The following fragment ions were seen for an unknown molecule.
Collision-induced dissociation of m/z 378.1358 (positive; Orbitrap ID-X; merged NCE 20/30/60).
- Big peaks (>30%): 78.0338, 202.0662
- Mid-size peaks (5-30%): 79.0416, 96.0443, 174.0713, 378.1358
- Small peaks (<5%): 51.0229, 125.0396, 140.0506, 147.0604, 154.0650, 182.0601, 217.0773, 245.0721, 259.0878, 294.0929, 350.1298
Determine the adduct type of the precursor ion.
[M+H]+
Assigned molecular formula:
C20H16FN5O2
Give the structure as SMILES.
O=C(Cn1nnc2ccccc21)NCc1ccc(Oc2cccnc2)c(F)c1
